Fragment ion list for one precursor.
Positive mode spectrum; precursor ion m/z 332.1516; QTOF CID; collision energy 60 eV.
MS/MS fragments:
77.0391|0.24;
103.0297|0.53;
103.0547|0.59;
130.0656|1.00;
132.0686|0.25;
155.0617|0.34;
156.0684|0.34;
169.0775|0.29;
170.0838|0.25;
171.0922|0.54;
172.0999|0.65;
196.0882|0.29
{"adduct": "[M+H]+", "formula": "C19H17N5O", "smiles": "Cc1cc(C)n(-c2ccc(C(=O)N(C)c3ncccc3C#N)cc2)n1", "name": "N-(3-cyanopyridin-2-yl)-4-(3,5-dimethyl-1H-pyrazol-1-yl)-N-methylbenzamide"}
